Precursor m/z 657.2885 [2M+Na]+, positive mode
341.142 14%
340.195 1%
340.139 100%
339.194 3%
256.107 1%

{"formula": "C15H19N5O3", "groups": "amide; methoxy; tertiary amine; pyridine; piperazine", "smiles": "C1CN(C)C(c2nc(C)no2)CN1C(=O)c1cccnc1OC", "instrument": "Bruker timsTOF Pro 2", "collision_energy": "20 eV", "ccs": "239.1"}
